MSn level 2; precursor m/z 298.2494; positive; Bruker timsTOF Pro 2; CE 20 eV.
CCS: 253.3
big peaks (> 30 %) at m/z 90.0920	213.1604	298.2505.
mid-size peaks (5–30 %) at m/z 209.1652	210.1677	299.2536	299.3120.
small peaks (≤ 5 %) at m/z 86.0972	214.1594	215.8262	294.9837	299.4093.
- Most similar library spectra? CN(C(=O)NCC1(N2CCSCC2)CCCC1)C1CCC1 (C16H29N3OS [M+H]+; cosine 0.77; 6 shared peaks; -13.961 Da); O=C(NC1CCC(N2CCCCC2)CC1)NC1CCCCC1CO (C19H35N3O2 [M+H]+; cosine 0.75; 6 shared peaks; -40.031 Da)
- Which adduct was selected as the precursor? [M+H]+
- Possible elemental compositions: C16H31N3O2 (+1.7 ppm), C9H28FN9O (+6.9 ppm), C14H30F3N3 (+9.9 ppm)
- What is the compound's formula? C16H31N3O2
- Note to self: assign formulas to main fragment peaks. 213.1604 C11H21N2O2+, 209.1652 C12H21N2O+, 90.0920 C4H12NO+
- how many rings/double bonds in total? 3
- Present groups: alcohol, tertiary amine, urea, piperidine
- Proposed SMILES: CCC(CO)NC(=O)NC1CCC(N2CCCCC2)CC1
